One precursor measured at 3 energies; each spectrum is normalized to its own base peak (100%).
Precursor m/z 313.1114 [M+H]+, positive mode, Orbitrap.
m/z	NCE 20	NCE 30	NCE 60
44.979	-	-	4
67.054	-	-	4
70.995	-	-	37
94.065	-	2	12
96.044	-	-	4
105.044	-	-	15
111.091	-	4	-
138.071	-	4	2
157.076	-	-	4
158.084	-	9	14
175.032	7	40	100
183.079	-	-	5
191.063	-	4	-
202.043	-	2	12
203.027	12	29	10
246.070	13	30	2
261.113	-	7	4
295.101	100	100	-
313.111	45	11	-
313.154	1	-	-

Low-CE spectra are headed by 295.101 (C16H15N4S+); high-CE spectra are headed by 175.032 (C9H7N2S+).
FRAGMENTS: 295.101 C16H15N4S+, 246.070 C12H12N3OS+, 203.027 C10H7N2OS+, 202.043 C10H8N3S+, 175.032 C9H7N2S+, 94.065 C6H8N+
FORMULA: C16H16N4OS
SMILES: O=C(Cc1csc(-c2ccccn2)n1)NCCn1cccc1
